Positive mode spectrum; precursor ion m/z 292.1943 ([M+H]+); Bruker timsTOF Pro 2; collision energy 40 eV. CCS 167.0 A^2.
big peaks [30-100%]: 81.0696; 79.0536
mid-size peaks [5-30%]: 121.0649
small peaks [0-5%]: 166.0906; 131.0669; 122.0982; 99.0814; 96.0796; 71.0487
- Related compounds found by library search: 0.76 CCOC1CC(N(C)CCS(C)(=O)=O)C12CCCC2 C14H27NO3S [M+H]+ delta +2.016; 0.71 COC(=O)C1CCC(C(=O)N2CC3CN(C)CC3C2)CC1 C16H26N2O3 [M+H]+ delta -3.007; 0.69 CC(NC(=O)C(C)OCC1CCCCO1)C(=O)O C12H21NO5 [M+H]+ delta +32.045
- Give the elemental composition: C14H29NO3S
- Identify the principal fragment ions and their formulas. 121.0649 C8H9O+; 81.0696 C6H9+; 79.0536 C6H7+
- Functional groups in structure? sulfone; tertiary amine
- Structure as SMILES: CCCN(CCS(C)(=O)=O)C1CC(OCC)C1(C)C
- What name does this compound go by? 3-ethoxy-N-(2-methanesulfonylethyl)-2,2-dimethyl-N-propylcyclobutan-1-amine
